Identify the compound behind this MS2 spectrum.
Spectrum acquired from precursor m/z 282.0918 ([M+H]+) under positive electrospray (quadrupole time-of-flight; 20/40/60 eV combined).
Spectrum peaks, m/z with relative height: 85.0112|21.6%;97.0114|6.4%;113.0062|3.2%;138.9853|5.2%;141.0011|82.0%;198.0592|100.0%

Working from [M+H]+: M = 282.0918 - 1.0073 = 281.0845 Da.
Taking C12H15N3O3S from the 33 candidates at 10 ppm (+4.0 ppm error, RDBE 7).
Reading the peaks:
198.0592 C9H12NO2S+, loss of C3H4N2O
141.0011 C6H5O2S+, loss of C6H11N3O
138.9853 C6H3O2S+, loss of C6H13N3O
97.0114 C5H5S+, loss of C7H11N3O3
85.0112 C4H5S+, loss of C8H11N3O3
These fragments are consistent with 3-({methyl[1-(3-methyl-1,2,4-oxadiazol-5-yl)ethyl]amino}methyl)thiophene-2-carboxylic acid, C12H15N3O3S (Cc1noc(C(C)N(C)Cc2ccsc2C(=O)O)n1).
